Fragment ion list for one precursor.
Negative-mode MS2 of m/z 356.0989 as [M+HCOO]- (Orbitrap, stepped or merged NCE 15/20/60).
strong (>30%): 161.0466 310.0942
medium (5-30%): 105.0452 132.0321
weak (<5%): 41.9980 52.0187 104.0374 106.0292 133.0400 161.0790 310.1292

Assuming [M+HCOO]-, what neutral mass results? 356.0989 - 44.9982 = 311.1007 Da.
The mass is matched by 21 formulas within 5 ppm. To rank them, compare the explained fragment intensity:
C15H13N5O3 -3.7 ppm, 100%
C8H18F4N3O3P -4.8 ppm, 88%
C9H14N9O2P -0.4 ppm, 80%
C10H13F4N5O2 +0.5 ppm, 80%
The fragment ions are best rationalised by C15H13N5O3 (delta -3.7 ppm, RDBE 12).
Peak-by-peak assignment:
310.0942 C15H12N5O3-, loss of formic acid from the adduct (CH2O2)
161.0466 C7H5N4O-, loss of C9H9NO4
133.0400 C7H5N2O-, loss of C9H9N3O4
105.0452 C6H5N2-, loss of C10H9N3O5
Pieces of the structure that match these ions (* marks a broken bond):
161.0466 *Nc1ccc2[nH]nnc(=O)c2c1
133.0400 *NC(=O)Nc1ccc(*)cc1
It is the C15H13N5O3 compound drawn as COc1ccc(NC(=O)Nc2ccc3[nH]nnc(=O)c3c2)cc1.
